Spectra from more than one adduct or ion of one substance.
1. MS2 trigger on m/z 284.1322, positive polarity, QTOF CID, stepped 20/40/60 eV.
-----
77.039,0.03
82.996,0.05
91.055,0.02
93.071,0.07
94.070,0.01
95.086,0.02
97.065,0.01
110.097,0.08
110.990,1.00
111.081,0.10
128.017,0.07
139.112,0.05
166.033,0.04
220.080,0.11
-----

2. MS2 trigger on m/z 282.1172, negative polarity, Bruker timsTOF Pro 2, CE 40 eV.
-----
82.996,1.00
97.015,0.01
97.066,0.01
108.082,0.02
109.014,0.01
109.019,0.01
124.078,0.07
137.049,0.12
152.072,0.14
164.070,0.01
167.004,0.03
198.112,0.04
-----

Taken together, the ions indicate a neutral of 283.1249 from 284.1322 as [M+H]+; 283.1245 from 282.1172 as [M-H]-.
1. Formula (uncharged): C14H21NO3S
2. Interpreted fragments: from the [M-H]- precursor, 198.112 C10H16NO3-; 152.072 C8H10NO2-; 137.049 C7H7NO2-; 124.078 C7H10NO-; 82.996 C4H3S-
3. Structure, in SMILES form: O(CC)C1CC(O)(CNC(=O)c2cccs2)C1(C)C
